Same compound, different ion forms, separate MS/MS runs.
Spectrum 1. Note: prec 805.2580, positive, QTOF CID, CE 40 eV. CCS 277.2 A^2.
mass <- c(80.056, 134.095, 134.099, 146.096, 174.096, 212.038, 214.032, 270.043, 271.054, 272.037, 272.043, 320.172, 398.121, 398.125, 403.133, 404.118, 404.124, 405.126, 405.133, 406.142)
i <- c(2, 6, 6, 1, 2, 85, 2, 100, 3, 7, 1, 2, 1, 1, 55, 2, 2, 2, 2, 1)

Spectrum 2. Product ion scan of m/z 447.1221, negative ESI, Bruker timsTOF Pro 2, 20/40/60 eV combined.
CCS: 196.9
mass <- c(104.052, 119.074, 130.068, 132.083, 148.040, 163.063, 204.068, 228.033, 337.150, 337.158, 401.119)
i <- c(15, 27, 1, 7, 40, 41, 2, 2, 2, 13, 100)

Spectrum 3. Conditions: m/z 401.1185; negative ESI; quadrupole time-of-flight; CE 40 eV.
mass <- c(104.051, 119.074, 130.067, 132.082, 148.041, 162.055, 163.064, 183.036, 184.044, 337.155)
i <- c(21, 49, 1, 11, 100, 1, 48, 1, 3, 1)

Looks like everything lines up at 402.1254 from 805.2580 as [2M+H]+; 402.1239 from 447.1221 as [M+HCOO]-; 402.1258 from 401.1185 as [M-H]- neutral.
Question: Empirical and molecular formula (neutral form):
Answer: C20H22N2O5S
Question: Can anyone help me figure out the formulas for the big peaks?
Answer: from the [M-H]- precursor, 163.064 C9H9NO2-; 148.041 C8H6NO2-; 132.082 C9H10N-; 119.074 C8H9N-; 104.051 C7H6N-
Question: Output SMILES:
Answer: c1cc(S(=O)(=O)NCC)ccc1C(=O)OCC(=O)N1CCCc2ccccc21
Question: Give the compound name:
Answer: 2-oxo-2-(1,2,3,4-tetrahydroquinolin-1-yl)ethyl 4-(ethylsulfamoyl)benzoate
